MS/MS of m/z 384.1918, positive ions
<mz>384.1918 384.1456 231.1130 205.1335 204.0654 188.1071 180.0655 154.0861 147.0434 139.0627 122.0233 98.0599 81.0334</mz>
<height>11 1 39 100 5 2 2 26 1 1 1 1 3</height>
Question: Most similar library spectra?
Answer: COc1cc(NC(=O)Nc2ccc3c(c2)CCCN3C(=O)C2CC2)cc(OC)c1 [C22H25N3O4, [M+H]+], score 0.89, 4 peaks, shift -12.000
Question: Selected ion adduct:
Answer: [M+H]+
Question: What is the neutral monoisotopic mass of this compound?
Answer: 383.1845
Question: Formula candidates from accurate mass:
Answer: C21H25N3O4 (0.0 ppm), C14H25N9O2S (-1.7 ppm), C20H30ClNO4 (-4.7 ppm); 34 CHNOPSFCl formulas within 5 ppm
Question: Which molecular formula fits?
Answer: C21H25N3O4
Question: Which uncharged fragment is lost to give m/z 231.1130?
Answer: C8H11NO2
Question: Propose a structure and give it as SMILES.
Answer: COc1ccc(NC(=O)NCC2CC(=O)N(c3ccc(C)cc3)C2)cc1OC
Question: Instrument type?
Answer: Orbitrap ID-X
Question: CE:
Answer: 20% (normalized)
